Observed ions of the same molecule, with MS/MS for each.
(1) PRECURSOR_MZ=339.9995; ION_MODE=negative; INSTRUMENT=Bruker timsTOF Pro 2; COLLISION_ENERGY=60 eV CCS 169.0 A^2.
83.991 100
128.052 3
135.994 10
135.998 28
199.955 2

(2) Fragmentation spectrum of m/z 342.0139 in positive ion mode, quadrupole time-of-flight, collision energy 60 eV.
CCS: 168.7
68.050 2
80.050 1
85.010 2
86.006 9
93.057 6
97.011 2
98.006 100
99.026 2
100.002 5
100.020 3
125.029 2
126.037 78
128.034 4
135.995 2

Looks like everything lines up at 341.0068 from 339.9995 as [M-H]-, 341.0066 from 342.0139 as [M+H]+ neutral.
{"formula": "C13H12ClN3O2S2", "fragments": "from the [M-H]- precursor, 83.991 C3H2NS-", "smiles": "CCC(NS(=O)(=O)c1cc(Cl)ccc1C#N)c1nccs1"}
